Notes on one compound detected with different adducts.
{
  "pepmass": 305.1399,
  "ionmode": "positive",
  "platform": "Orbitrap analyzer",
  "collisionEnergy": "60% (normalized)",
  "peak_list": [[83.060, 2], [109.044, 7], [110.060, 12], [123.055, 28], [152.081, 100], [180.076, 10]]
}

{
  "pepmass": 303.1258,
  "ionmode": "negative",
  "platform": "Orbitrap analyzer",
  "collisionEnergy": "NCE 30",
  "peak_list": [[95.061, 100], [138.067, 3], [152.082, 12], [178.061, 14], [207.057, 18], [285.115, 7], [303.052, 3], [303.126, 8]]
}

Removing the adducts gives 304.1326 from 305.1399 as [M+H]+; 304.1331 from 303.1258 as [M-H]-.
Empirical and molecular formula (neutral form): C15H17FN4O2
Key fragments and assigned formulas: from the [M+H]+ precursor, 180.076 C8H10N3O2+; 152.081 C7H10N3O+; 123.055 C6H7N2O+; 109.044 C7H6F+
2D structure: Cc1nc(N)n(CC(=O)NCc2ccc(F)cc2)c(=O)c1C
